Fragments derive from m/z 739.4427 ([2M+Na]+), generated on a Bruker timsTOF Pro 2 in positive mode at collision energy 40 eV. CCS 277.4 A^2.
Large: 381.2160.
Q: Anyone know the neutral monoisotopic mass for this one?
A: 358.2256
Q: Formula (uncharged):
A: C21H30N2O3
Q: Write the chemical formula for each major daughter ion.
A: 381.2160 C21H30N2NaO3+
